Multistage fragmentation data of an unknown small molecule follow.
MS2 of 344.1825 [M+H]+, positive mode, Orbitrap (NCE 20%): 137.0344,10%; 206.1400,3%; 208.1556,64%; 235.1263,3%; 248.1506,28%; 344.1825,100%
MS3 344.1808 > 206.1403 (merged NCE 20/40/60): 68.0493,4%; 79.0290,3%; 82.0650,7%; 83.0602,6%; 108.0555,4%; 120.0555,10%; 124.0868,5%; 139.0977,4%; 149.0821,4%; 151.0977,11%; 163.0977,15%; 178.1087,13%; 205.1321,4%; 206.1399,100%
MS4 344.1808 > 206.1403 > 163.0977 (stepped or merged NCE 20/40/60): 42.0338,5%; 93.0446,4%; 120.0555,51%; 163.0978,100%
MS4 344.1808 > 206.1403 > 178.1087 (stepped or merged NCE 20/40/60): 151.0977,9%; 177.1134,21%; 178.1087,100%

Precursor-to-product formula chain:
C16H22N7O2+ -(C6H6N2O2)-> C10H16N5+ -(C2H5N)-> C8H11N4+
C16H22N7O2+ -(C6H6N2O2)-> C10H16N5+ -(C2H4)-> C8H12N5+
{"formula": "C16H21N7O2", "smiles": "CN(C)c1ccc(N2CCN(C(=O)COc3ncccn3)CC2)nn1"}
